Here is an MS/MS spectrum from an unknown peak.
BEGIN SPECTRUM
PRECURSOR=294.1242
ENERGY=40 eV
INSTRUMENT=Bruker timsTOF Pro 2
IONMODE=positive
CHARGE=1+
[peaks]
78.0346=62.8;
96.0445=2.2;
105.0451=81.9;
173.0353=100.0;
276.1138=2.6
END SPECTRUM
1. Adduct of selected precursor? [M+H]+
2. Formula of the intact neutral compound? C17H15N3O2
3. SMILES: Cc1ccc(C)c(NC(=O)c2cnc3ccccn3c2=O)c1
